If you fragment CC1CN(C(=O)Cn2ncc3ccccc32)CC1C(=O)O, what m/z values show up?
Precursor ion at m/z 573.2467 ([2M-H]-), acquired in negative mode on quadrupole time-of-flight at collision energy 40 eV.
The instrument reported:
286.120 | 1000 C15H16N3O3- / 242.130 | 385 C14H16N3O- / 128.072 | 138 C6H10NO2- / 131.061 | 74 C8H7N2-
CCS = 231.9
